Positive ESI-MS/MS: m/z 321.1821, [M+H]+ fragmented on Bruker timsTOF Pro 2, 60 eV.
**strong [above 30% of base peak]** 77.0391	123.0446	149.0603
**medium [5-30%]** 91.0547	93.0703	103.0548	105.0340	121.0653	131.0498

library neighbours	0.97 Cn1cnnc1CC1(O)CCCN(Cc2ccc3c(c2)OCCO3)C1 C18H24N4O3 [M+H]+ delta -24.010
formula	C17H24N2O4
precursor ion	C17H25N2O4+
smiles	CNC(=O)C1(COC)CCCN1Cc1ccc2c(c1)OCCO2
